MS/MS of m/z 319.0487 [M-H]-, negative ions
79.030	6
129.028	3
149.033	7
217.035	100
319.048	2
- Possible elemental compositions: C11H11F3N4O2S (+1.5 ppm), C10H22Cl2N2OS2 (+2.9 ppm), C16H8N4O4 (+4.4 ppm), C10H15F3O6S (+5.7 ppm), C11H16F4O2S2 (+10.0 ppm); 87 CHNOPSFCl formulas within 10 ppm
- Which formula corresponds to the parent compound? C11H11F3N4O2S
- Top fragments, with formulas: 149.033 C5H4F3N2-, 79.030 C4H3N2-
- List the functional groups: amide; methoxy; pyrazole; thiazole; trifluoromethyl
- SMILES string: n1c(COC)csc1NC(=O)c1cc(C(F)(F)F)n(C)n1
- Instrument: Bruker timsTOF Pro 2
- Collision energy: 40 eV
- CCS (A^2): 172.3
